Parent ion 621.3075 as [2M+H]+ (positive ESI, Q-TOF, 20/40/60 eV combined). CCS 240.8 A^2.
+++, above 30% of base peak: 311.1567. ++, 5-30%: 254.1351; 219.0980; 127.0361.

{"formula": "C16H20F2N2O2", "precursor_ion": "C32H41F4N4O4+", "smiles": "CNC(=O)N1C2CCC1CC(O)(Cc1ccc(F)cc1F)C2", "name": "3-[(2,4-difluorophenyl)methyl]-3-hydroxy-N-methyl-8-azabicyclo[3.2.1]octane-8-carboxamide"}
